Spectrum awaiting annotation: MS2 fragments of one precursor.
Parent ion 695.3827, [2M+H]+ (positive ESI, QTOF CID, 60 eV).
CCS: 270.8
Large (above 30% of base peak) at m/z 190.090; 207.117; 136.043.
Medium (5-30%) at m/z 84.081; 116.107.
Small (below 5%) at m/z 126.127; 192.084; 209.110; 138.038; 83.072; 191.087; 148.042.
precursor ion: C30H59N6O8S2+
diagnostic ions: 84.081 = tetrahydropyridinium (piperidine type)
formula: C15H29N3O4S
rdbe: 3
smiles: CCCS(=O)(=O)N1CCC(NC(=O)NC2CCC(O)CC2)CC1
